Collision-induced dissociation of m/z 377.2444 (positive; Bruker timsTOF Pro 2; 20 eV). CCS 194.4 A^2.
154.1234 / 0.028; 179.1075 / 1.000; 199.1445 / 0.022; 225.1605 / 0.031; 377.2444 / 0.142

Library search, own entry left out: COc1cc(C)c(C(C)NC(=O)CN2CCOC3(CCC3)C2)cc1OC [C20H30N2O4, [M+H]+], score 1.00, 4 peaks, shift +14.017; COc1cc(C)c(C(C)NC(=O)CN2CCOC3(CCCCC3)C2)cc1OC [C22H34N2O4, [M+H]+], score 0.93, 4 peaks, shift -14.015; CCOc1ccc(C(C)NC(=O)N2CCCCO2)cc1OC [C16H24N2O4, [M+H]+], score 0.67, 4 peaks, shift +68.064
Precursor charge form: [M+H]+
Neutral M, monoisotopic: 376.2362
Provide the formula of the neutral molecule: C21H32N2O4
Which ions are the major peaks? 225.1605 C12H21N2O2+, 179.1075 C11H15O2+
Compound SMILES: COc1cc(C)c(C(C)NC(=O)CN2CCOC3(CCCC3)C2)cc1OC
